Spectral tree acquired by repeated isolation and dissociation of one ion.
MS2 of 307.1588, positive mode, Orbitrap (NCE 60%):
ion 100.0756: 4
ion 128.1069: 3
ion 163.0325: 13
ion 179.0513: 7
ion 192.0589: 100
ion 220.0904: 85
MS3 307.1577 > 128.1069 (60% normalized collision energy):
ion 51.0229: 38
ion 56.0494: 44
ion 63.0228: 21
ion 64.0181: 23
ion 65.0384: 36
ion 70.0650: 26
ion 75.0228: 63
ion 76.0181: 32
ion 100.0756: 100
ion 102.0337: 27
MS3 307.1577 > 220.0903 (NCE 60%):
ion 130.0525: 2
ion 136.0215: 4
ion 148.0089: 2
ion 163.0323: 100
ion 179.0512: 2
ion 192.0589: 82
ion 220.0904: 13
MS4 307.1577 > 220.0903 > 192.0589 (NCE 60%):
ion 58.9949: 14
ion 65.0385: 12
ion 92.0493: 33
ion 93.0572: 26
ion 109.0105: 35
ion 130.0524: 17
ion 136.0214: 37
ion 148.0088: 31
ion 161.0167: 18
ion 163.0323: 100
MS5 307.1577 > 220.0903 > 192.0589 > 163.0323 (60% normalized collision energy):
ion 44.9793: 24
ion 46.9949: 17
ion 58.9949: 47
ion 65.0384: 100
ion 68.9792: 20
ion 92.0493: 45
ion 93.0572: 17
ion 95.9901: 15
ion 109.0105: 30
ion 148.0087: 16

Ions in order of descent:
C15H23N4OS+ -(C8H9N3S)-> C7H14NO+
C15H23N4OS+ -(C4H9NO)-> C11H14N3S+ -(C2H4)-> C9H10N3S+ -(CH3N)-> C8H7N2S+
{"adduct": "[M+H]+", "formula": "C15H22N4OS", "smiles": "Cc1sc2ncnc(NCCCN3CCOCC3)c2c1C"}
